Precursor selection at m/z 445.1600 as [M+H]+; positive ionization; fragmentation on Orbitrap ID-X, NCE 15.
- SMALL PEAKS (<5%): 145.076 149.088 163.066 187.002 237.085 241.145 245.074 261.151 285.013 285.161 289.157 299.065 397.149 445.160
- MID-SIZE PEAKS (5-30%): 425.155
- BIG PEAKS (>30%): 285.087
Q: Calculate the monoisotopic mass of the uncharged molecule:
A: 444.1544
Q: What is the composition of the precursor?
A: C21H23F2N6OS+
Q: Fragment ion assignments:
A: 425.155 C21H22FN6OS+; 285.087 C13H15F2N2OS+
Q: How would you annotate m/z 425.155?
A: C21H22FN6OS+
Q: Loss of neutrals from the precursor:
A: FH (hydrogen fluoride) to 425.155
Q: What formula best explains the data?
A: C21H22F2N6OS
Q: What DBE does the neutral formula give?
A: 13
Q: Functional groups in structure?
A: amide; tertiary amine; thioether; benzene ring; piperazine
Q: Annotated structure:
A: Cc1ccc(-n2nnnc2CN2CCN(C(=O)c3ccccc3SC(F)F)CC2)cc1
